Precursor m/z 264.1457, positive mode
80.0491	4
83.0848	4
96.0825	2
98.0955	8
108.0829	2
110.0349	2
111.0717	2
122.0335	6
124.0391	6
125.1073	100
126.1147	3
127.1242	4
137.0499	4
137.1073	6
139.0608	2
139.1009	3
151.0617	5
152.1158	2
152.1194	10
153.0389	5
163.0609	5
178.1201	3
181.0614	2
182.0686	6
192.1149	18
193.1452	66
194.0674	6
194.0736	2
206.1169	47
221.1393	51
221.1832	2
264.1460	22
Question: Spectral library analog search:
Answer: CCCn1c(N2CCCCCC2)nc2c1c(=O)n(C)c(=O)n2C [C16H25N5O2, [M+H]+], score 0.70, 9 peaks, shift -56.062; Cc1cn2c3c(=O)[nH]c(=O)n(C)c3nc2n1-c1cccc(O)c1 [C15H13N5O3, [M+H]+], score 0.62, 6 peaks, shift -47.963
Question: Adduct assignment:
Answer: [M+H]+
Question: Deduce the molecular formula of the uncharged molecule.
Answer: C12H17N5O2
Question: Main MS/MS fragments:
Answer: 194.0674 C7H8N5O2+; 182.0686 C6H8N5O2+; 98.0955 C6H12N+; 83.0848 C6H11+
Question: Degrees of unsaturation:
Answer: 7
Question: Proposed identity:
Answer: 8-(azepan-1-yl)-3-methyl-2,3,6,7-tetrahydro-1H-purine-2,6-dione
Question: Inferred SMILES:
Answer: Cn1c(=O)[nH]c(=O)c2[nH]c(N3CCCCCC3)nc21
Question: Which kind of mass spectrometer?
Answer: Bruker timsTOF Pro 2
Question: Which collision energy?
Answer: 40 eV
Question: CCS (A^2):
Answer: 163.8
